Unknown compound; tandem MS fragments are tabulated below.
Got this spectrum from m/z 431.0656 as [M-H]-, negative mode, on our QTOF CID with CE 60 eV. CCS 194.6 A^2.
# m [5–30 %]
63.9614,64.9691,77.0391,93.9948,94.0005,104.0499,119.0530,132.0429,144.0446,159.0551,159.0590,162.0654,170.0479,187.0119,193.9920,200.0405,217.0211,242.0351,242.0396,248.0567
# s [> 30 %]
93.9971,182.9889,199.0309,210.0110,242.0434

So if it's [M-H]-, the molecule itself is 431.0656 + 1.0073 = 432.0729 Da.
Elemental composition C18H19ClF2N2O4S (+1.5 ppm, RDBE 9), picked from 330 formulas within 10 ppm.
Interpreting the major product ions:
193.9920 C8H4NO3S-, loss of C10H14ClF2NO
93.9971 CH4NO2S-, loss of C17H14ClF2NO2
77.0391 C6H5-, loss of C12H13ClF2N2O4S
64.9691 HO2S-, loss of C18H17ClF2N2O2
63.9614 O2S-, loss of C18H18ClF2N2O2
With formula C18H19ClF2N2O4S, the structure that explains the spectrum is CNS(=O)(=O)c1cc(C(=O)N(CCOC)Cc2ccc(F)cc2Cl)ccc1F.
